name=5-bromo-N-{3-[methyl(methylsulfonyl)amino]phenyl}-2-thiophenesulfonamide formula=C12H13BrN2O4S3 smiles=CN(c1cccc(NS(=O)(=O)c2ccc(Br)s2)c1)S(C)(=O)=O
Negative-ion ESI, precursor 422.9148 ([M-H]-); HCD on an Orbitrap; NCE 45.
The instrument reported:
productMz: [56.9798,78.9181,200.0399,342.9194]
int: [173,999,309,58]
